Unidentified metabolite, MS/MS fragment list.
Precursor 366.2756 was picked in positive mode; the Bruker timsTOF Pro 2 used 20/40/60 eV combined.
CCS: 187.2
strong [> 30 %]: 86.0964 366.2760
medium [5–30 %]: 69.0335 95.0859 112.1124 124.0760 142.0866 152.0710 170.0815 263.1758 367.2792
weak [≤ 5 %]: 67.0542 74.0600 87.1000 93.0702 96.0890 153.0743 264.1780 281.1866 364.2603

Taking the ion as [M+H]+, the neutral mass is 366.2756 - 1.0073 = 365.2683 Da.
10 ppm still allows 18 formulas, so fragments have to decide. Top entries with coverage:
C20H35N3O3 +1.3 ppm, 84%
C14H36N7O2P +4.1 ppm, 65%
C13H32FN9O2 +5.5 ppm, 65%
Chosen: C20H35N3O3. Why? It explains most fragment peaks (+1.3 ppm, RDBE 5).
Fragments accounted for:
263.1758 C15H23N2O2+, loss of C5H13NO
152.0710 C8H10NO2+, loss of C12H26N2O
112.1124 C7H14N+, loss of C13H22N2O3
95.0859 C7H11+, loss of C13H25N3O3
86.0964 C5H12N+, loss of C15H24N2O3
Explained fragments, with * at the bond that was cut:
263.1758 *C(C)C(NC(=O)C1CC1)C(=O)NCC1(*)CCCCC1
152.0710 *C(=O)C(NC(=O)C1CC1)C(*)C
112.1124 *NCC1(*)CCCCC1
95.0859 *CC1(*)CCCCC1
Correct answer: CC(O)C(NC(=O)C1CC1)C(=O)NCC1(N2CCCCC2)CCCCC1 with formula C20H35N3O3
